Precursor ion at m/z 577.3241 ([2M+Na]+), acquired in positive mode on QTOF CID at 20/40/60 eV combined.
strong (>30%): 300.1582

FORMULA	C16H23NO3
